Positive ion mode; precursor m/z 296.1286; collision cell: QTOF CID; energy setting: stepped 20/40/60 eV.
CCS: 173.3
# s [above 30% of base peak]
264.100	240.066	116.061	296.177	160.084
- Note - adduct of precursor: [M+H-NH3]+
- Elemental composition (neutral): C18H20N2O3
- Best-matching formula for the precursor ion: C18H18NO3+
- MS2 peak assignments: 264.100 C17H14NO2+, 116.061 C9H8+
- Groups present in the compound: amide; methoxy; aniline nitrogen; benzene ring
- SMILES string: c1(CNc2cccc(C(N)=O)c2)cc(OC)cc2c1OC(C)C2
